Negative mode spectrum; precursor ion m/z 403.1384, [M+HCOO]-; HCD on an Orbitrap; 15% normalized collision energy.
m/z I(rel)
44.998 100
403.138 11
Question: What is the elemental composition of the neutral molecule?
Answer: C20H22O6
Question: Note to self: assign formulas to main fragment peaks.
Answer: 44.998 CHO2-
Question: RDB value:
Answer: 10
Question: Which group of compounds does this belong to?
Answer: Organoheterocyclic compounds > Naphthopyrans
Question: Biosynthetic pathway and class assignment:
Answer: Terpenoids; Diterpenoids
Question: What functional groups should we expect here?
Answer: lactone; alcohol; furan
Question: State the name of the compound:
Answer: Columbin
Question: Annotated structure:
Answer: O1C(=O)C2(O)C=CC1C1C3(C)CC(c4ccoc4)OC(=O)C3CCC12C
Question: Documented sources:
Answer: Tinospora cordifolia, Tinospora capillipes and 4 more
